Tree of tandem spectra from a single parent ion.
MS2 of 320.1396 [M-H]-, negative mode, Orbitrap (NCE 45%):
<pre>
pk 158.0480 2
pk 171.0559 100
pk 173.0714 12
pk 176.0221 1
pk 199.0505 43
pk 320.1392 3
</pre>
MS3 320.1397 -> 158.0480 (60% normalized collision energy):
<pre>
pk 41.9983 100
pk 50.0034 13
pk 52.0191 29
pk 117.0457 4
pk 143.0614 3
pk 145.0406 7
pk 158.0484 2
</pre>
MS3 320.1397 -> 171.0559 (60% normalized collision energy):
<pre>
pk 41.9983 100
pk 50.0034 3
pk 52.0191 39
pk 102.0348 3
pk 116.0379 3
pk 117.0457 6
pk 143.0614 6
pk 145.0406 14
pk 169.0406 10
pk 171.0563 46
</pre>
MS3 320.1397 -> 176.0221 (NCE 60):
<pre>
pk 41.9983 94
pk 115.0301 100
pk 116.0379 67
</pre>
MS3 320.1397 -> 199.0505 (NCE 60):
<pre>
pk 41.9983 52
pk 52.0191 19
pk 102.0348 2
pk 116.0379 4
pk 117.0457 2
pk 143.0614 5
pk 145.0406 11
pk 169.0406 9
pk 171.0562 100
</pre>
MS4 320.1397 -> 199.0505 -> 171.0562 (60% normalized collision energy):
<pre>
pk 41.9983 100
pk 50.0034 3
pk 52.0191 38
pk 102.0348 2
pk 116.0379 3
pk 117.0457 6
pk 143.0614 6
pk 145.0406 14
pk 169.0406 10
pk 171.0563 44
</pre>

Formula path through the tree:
C19H18N3O2- -(C10H12NO)-> C9H6N2O-
C19H18N3O2- -(C9H11NO)-> C10H7N2O-
C19H18N3O2- -(C8H11N)-> C11H7N2O2- -(CO)-> C10H7N2O-
Anyone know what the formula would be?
C19H19N3O2
Class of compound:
Organoheterocyclic compounds > Diazanaphthalenes > Benzodiazines
Predicted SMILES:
CC(NC(=O)CCc1nc2ccccc2c(=O)[nH]1)c1ccccc1
